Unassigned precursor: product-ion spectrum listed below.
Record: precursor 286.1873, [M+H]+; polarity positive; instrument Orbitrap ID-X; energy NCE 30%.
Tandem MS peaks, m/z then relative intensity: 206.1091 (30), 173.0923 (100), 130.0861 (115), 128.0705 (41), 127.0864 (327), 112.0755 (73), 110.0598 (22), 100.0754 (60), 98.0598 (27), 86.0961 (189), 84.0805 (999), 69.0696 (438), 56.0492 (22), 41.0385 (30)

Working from [M+H]+: M = 286.1873 - 1.0073 = 285.1800 Da.
Candidates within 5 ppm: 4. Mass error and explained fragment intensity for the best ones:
C12H23N5O3 -0.2 ppm, 99%
C10H25F2N5S +0.5 ppm, 72%
C7H24ClN9O +2.8 ppm, 8%
C9H24FN5O4 -4.2 ppm, 8%
Discriminating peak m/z 127.0864: C12H23N5O3 explains as C6H11N2O+; C10H25F2N5S has no candidate.
Of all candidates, C12H23N5O3 explains the product ions best (-0.2 ppm, RDBE 4).
MS2 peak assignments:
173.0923 C7H13N2O3+, loss of C5H11N3
130.0861 C6H12NO2+, loss of C6H12N4O
128.0705 C6H10NO2+, loss of C6H14N4O
127.0864 C6H11N2O+, loss of C6H13N3O2
112.0755 C6H10NO+, loss of C6H14N4O2
100.0754 C5H10NO+, loss of C7H14N4O2
86.0961 C5H12N+, loss of C7H12N4O3
84.0805 C5H10N+, loss of C7H14N4O3
69.0696 C5H9+, loss of C7H15N5O3
Fragment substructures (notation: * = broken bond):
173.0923 *C(=O)NCCCCC(N)C(=O)O
130.0861 *CCCCC(N)C(=O)O
128.0705 *CCCCC(N)C(=O)O
112.0755 *CCCCC(N)C(*)=O
These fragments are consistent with DiZPK, C12H23N5O3 (CC1(CCCNC(=O)NCCCCC(N)C(=O)O)N=N1).
